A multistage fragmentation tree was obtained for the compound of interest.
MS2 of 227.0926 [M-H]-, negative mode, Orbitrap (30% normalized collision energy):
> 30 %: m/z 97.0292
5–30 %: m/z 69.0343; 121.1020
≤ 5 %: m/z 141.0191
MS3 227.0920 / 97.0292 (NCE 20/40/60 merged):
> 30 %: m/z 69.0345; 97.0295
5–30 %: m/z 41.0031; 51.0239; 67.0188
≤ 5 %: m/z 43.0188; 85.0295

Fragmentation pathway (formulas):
C11H15O5-, minus C6H10O3 gives C5H5O2-
formula: C11H16O5
class: Dihydrofurans / Furanones
smiles: CCCCC(O)C1OC(=O)C(C)=C1C(=O)O
name: Aspertamarinoic acid
